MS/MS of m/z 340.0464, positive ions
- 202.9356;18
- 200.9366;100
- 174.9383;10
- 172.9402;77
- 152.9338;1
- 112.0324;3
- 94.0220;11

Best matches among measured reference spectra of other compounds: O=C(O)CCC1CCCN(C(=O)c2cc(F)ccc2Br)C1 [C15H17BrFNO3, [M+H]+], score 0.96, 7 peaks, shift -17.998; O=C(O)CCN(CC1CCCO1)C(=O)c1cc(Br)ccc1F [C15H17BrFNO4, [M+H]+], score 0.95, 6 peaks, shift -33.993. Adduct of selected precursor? [M+H]+. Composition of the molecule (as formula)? C14H15BrFN3O. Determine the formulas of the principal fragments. 200.9366 C7H3BrFO+, 172.9402 C6H3BrF+, 94.0220 C6H3F+. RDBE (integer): 8. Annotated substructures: amide; benzene ring; imidazole; aryl fluoride; aryl bromide. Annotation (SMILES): CC(CNC(=O)c1cc(F)ccc1Br)Cn1ccnc1. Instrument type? Bruker timsTOF Pro 2. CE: 60 eV. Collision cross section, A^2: 168.0.
